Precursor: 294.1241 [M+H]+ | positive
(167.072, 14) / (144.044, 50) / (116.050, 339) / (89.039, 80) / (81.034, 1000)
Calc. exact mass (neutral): 293.1164
Provide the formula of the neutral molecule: C17H15N3O2
Give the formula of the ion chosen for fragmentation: C17H16N3O2+
SMILES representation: c1cc2cc[nH]c2cc1C(=O)N(CCC#N)Cc1ccco1
Instrument: Bruker timsTOF Pro 2
Collision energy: 60 eV
Collision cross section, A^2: 168.2
